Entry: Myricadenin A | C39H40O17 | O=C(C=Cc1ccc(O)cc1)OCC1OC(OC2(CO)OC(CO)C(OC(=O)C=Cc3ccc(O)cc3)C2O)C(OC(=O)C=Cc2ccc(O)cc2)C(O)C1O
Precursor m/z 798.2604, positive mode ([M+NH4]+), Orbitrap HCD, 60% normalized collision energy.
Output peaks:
STRONG [>30%]: m/z 119.0489 [C8H7O+] 147.0439 [C9H7O2+]
MEDIUM [5-30%]: m/z 91.0540 [C7H7+] 97.0282 [C5H5O2+]
WEAK [<5%]: m/z 65.0384 [C5H5+] 69.0333 [C4H5O+] 81.0332 [C5H5O+] 85.0281 [C4H5O2+]
